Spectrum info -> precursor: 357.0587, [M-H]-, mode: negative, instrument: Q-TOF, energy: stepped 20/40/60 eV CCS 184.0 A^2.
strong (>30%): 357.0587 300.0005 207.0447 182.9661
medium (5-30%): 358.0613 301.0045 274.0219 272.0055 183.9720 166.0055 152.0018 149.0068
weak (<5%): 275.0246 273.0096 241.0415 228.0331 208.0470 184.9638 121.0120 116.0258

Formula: C17H15ClN4OS
Smiles: O=C(NC1CC1)C(Sc1nc2ncc(Cl)cc2[nH]1)c1ccccc1
